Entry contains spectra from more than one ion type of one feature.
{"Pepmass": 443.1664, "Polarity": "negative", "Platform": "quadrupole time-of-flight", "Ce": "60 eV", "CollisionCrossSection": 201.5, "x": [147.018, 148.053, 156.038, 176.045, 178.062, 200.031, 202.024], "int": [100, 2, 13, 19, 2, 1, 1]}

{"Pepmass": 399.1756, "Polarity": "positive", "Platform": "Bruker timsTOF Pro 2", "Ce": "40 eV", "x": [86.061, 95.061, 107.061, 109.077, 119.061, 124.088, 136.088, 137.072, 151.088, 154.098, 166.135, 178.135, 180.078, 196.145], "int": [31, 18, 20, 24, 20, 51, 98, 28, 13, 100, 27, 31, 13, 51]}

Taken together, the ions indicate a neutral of 398.1682 from 443.1664 as [M+HCOO]-; 398.1683 from 399.1756 as [M+H]+.
Question: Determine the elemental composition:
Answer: C17H21F3N6O2
Question: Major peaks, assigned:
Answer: from the [M+HCOO]- precursor, 176.045 C6H5F3N3-, 147.018 C5H2F3N2-
Question: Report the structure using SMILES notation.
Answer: CC(C)n1cc(C2OCCC2NC(=O)NCc2cnc(C(F)(F)F)nc2)cn1
